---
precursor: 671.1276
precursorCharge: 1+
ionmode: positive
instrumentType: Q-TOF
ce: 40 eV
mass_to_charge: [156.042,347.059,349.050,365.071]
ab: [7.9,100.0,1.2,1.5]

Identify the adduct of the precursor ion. [2M+Na]+
Anyone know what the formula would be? C16H12N4O2S
Detected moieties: sulfonamide; benzene ring; pyridine
SMILES: O=S(=O)(Nc1nnc2ccccn12)c1cccc2ccccc12
Name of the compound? N-{[1,2,4]triazolo[4,3-a]pyridin-3-yl}naphthalene-1-sulfonamide
